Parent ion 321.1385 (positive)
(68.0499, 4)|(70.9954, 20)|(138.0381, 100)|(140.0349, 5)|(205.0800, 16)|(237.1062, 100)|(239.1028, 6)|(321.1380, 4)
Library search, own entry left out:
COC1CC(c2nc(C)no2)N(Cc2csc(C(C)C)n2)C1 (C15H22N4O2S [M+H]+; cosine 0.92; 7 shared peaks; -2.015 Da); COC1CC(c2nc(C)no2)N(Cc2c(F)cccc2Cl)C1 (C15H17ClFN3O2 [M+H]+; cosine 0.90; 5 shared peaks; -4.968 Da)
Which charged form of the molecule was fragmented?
[M+H]+
Which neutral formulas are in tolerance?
C15H17F5N2 (+0.1 ppm), C15H20N4O2S (+1.6 ppm), C12H18F6N2O (-3.5 ppm), C13H25N2O3PS (-3.5 ppm), C12H22Cl2N6 (+9.1 ppm); 47 CHNOPSFCl formulas within 10 ppm
What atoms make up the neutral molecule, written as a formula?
C15H20N4O2S
Contained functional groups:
methoxy; tertiary amine; pyrrolidine; thiazole
Inferred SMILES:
COC1CC(c2nc(C)no2)N(Cc2csc(C3CC3)n2)C1
What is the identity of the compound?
5-[(2R,4R)-1-[(2-cyclopropyl-1,3-thiazol-4-yl)methyl]-4-methoxypyrrolidin-2-yl]-3-methyl-1,2,4-oxadiazole
Instrument:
Bruker timsTOF Pro 2
Collision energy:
stepped 20/40/60 eV
CCS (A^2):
172.5
